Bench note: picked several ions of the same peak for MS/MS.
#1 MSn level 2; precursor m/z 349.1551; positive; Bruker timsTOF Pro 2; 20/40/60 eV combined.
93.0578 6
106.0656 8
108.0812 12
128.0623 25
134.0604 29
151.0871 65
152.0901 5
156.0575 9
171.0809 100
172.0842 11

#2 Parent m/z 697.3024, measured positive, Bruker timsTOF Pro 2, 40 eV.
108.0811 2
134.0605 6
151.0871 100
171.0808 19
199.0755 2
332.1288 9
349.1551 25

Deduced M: 348.1478 from 349.1551 as [M+H]+, 348.1476 from 697.3024 as [2M+H]+.
Best-fit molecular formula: C21H20N2O3. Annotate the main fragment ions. from the [M+H]+ precursor, 171.0809 C12H11O+; 151.0871 C8H11N2O+; 134.0604 C8H8NO+; 128.0623 C10H8+; 108.0812 C7H10N+. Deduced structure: C(C(=O)Nc1ccc(C(N)=O)c(C)c1)c1cccc2ccc(OC)cc12. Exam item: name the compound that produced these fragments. 4-[2-(7-methoxynaphthalen-1-yl)acetamido]-2-methylbenzamide.
